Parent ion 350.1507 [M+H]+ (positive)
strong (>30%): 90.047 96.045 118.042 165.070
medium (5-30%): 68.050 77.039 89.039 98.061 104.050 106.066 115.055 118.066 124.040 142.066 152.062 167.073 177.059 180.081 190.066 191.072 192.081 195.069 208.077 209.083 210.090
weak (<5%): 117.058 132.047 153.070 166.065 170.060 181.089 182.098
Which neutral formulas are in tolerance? C20H19N3O3 (+2.2 ppm), C13H27F3NO2PS (-5.1 ppm), C9H21F2N5O7 (+7.2 ppm), C14H24ClN3O5 (+8.5 ppm); 64 CHNOPSFCl formulas within 10 ppm. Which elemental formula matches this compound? C20H19N3O3. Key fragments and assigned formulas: 195.069 C13H9NO+; 96.045 C5H6NO+; 90.047 C7H6+; 89.039 C7H5+; 68.050 C4H6N+. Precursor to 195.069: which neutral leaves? C7H11N2O2. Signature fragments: 77.039 = phenyl. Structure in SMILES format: Cc1nc(C)c(C(=O)NCc2cccc(C(=O)Nc3ccccc3)c2)o1. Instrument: Bruker timsTOF Pro 2. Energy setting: 60 eV. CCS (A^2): 186.8.
